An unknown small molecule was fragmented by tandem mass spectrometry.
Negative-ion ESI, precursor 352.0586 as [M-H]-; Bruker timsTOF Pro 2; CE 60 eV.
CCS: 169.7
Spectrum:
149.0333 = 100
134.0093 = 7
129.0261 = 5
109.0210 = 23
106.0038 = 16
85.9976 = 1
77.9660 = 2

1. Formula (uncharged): C12H14F3N3O4S
2. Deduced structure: COCC(NS(=O)(=O)c1cn(C)nc1C(F)(F)F)c1ccco1
3. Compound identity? N-[1-(furan-2-yl)-2-methoxyethyl]-1-methyl-3-(trifluoromethyl)-1H-pyrazole-4-sulfonamide
